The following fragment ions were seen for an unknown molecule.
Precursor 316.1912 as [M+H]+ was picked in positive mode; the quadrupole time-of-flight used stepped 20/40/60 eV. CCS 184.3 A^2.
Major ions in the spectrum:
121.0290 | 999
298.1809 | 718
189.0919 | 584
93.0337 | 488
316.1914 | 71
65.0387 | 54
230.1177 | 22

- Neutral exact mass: 315.1834
- Annotated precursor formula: C19H26NO3+
- Fragment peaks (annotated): 298.1809 C19H24NO2+; 189.0919 C12H13O2+; 121.0290 C7H5O2+; 93.0337 C6H5O+; 65.0387 C5H5+
- What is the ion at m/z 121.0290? C7H5O2+
- Which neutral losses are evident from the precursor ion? H2O (water) to 298.1809
- Which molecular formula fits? C19H25NO3
- Double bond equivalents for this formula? 8
- Which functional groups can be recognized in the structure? amide; alcohol; benzene ring; pyrrolidine
- Annotation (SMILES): O=C(c1cccc(OC2CCCC2)c1)N1CCC(O)(C2CC2)C1
